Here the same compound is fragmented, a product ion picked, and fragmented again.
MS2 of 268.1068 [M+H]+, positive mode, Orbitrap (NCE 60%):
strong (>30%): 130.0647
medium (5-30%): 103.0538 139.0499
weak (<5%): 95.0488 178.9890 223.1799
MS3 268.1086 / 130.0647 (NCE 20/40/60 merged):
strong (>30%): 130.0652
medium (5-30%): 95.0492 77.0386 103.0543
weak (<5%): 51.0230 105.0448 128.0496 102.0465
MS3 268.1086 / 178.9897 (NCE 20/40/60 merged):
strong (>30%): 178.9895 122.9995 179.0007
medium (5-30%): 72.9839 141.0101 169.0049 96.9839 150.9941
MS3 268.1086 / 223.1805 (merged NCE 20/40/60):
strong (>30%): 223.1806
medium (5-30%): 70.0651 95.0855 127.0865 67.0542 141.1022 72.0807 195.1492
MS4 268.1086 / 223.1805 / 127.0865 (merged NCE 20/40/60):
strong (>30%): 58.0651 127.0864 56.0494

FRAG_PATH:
C15H14N3O2+, minus C6H6N2O2 gives C9H8N+
Candidate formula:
C15H13N3O2
Molecular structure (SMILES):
O=C(NCc1cc2ccccc2[nH]1)c1cc[nH]c(=O)c1
